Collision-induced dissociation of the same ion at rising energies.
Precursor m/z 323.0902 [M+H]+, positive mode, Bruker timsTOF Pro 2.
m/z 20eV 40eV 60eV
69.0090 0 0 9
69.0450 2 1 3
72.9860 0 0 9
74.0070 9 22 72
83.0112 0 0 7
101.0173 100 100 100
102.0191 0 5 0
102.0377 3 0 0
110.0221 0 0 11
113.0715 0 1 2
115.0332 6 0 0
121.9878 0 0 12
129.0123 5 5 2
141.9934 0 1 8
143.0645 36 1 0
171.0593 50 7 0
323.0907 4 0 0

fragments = 171.0593 C7H11N2OS+; 101.0173 C3H5N2S+
formula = C10H13F3N6OS
smiles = CC(C)c1noc(C(C)Sc2nnnn2CC(F)(F)F)n1
